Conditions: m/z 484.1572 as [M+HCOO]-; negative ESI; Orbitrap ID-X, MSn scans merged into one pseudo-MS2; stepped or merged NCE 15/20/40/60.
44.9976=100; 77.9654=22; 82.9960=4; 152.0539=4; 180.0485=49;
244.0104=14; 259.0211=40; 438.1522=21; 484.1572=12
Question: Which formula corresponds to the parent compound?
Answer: C20H29N3O4S2
Question: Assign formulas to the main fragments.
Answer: 438.1522 C20H28N3O4S2-; 259.0211 C9H11N2O3S2-; 244.0104 C9H10NO3S2-; 180.0485 C9H10NOS-; 152.0539 C8H10NS-; 82.9960 C4H3S-; 77.9654 NO2S-
Question: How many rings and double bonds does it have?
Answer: 8
Question: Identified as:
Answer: N-CYCLOPENTYL-1-{[4-(PYRROLIDINE-1-CARBONYL)THIOPHEN-2-YL]SULFONYL}PIPERIDINE-4-CARBOXAMIDE
Question: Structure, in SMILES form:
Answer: O=C(NC1CCCC1)C1CCN(S(=O)(=O)c2cc(C(=O)N3CCCC3)cs2)CC1
